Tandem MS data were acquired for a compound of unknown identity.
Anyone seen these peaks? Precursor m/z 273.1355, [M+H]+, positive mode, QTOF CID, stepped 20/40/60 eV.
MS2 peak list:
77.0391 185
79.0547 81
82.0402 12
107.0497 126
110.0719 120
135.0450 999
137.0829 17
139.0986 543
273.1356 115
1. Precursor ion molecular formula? C14H17N4O2+
2. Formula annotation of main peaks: 139.0986 C6H11N4+; 135.0450 C8H7O2+; 110.0719 C5H8N3+; 107.0497 C7H7O+; 77.0391 C6H5+
3. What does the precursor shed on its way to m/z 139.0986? C8H6O2
4. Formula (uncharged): C14H16N4O2
5. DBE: 9
6. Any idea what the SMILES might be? Cc1cc(C(=O)N2CCC(c3nnc[nH]3)C2)ccc1O
